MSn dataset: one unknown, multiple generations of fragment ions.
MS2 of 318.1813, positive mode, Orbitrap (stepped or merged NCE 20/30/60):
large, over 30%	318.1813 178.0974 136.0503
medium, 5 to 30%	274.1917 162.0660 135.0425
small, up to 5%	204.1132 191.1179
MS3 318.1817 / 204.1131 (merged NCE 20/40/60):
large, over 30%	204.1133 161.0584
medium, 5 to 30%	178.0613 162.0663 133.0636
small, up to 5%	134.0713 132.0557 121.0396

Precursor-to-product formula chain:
C17H24N3O3+, minus C6H10O2 gives C11H14N3O+
Q: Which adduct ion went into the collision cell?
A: [M+H]+
Q: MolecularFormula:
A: C17H23N3O3
Q: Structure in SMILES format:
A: CC(C)Cc1ncc(NC(=O)C2(C(=O)O)CC3(CCC3)C2)cn1
